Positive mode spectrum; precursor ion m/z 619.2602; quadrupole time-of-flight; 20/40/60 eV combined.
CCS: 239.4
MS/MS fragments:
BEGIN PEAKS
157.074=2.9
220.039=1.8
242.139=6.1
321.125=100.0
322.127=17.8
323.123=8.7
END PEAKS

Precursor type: [2M+Na]+. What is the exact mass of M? 298.1351. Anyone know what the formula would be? C14H22N2O3S. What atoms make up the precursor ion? C28H44N4NaO6S2+. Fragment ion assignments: 321.125 C14H22N2NaO3S+. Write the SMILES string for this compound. CCC(C)C(=O)NC(C)c1ccccc1NS(C)(=O)=O.
